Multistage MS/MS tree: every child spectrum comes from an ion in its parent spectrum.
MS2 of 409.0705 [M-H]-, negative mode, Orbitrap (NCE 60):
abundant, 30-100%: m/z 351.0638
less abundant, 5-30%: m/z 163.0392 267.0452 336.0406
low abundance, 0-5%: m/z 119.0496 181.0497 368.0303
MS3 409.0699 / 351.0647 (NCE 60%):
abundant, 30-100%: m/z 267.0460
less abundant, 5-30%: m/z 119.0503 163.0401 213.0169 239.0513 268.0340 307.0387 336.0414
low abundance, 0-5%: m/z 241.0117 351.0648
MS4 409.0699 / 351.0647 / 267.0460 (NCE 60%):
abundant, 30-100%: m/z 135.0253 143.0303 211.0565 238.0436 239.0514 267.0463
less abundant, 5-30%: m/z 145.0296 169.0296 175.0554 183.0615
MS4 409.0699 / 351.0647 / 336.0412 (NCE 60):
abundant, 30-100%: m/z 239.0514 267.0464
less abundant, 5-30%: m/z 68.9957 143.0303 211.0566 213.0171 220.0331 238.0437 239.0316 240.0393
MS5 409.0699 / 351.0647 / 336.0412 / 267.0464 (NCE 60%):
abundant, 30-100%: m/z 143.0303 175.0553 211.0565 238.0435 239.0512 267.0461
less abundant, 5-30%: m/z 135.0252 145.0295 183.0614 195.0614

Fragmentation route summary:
C20H13F4O5-, minus C2H2O2 gives C18H11F4O3-, minus C2H3F3 gives C16H8FO3-
C20H13F4O5-, minus C2H2O2 gives C18H11F4O3-, minus CH3 gives C17H8F4O3-, minus CF3 gives C16H8FO3-
{"formula": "C20H14F4O5", "smiles": "CCc1cc2c(=O)c(-c3ccc(F)cc3)c(C(F)(F)F)oc2cc1OCC(=O)O"}
